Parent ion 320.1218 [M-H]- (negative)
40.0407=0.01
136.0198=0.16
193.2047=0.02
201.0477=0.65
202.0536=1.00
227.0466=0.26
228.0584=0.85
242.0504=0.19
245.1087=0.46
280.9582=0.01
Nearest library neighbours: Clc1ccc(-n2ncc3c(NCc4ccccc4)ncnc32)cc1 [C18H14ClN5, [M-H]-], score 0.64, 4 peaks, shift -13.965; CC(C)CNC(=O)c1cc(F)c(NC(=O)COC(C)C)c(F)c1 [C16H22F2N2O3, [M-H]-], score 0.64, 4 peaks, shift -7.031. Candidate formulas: C8H19ClF3N7O (-0.3 ppm), C16H17F2N3O2 (+0.6 ppm), C11H23N5O2S2 (-0.7 ppm), C8H22ClF2N7S (-7.2 ppm); 44 CHNOPSFCl formulas within 10 ppm. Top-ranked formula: C16H17F2N3O2. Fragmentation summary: 228.0584 C12H7FN3O-. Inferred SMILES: CCCOc1cncc(NC(=O)C(N)c2ccc(F)cc2F)c1. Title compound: 2-amino-2-(2,4-difluorophenyl)-N-(5-propoxypyridin-3-yl)acetamide. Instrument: Bruker timsTOF Pro 2. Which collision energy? 40 eV. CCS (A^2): 196.8.
